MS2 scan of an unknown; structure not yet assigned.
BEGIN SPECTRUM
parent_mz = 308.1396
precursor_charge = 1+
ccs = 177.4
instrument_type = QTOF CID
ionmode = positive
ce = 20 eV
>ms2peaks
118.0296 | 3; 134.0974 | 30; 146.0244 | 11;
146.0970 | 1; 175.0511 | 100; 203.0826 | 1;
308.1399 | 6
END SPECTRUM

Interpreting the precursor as [M+H]+ gives M = 308.1396 - 1.0073, i.e. 307.1323 Da.
Mass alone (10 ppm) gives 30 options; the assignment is C18H17N3O2, error +0.8 ppm, RDBE 12.
Interpretation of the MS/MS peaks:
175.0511 C9H7N2O2+, loss of C9H11N
146.0244 C8H4NO2+, loss of C10H14N2
134.0974 C9H12N+, loss of C9H6N2O2
Substructure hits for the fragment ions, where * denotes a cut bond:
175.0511 *CN(*)C(=O)c1nccc2occc12
146.0244 *C(=O)c1nccc2occc12
134.0974 *C(c1cccnc1)C(*)(C)C
What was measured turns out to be CC1(C)CN(C(=O)c2nccc3occc23)C1c1cccnc1, i.e. C18H17N3O2.
